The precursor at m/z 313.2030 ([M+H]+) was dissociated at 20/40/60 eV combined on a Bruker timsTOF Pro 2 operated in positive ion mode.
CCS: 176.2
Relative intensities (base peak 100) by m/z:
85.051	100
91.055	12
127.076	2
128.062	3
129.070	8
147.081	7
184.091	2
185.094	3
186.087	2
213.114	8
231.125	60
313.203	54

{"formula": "C18H24N4O", "smiles": "O=C(CCCc1ccccc1)Nc1ncn(C2CCCCC2)n1", "name": "N-(1-cyclohexyl-1H-1,2,4-triazol-3-yl)-4-phenylbutanamide"}
